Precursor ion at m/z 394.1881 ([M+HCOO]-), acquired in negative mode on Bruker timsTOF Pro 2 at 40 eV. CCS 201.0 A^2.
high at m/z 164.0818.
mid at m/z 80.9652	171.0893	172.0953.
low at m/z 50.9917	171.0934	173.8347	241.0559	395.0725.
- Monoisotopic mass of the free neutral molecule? 349.1903
- Proposed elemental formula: C20H23N5O
- SMILES: c1cnc2ccc(CC)cc2c1N1CC(C(N)=O)C(c2cnn(C)c2)C1
- Any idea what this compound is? (3R,4S)-1-(6-ethylquinolin-4-yl)-4-(1-methyl-1H-pyrazol-4-yl)pyrrolidine-3-carboxamide
